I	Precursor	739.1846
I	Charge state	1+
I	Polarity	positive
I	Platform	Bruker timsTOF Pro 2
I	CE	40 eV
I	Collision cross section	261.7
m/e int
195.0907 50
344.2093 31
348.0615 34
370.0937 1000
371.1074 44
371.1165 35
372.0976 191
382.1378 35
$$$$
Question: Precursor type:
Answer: [2M+H]+
Question: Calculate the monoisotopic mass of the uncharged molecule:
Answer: 369.0880
Question: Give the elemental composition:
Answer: C19H16ClN3O3
Question: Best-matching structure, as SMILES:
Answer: O=C(O)C1CCN(C(=O)c2ccc3ncn(-c4ccc(Cl)cc4)c3c2)C1
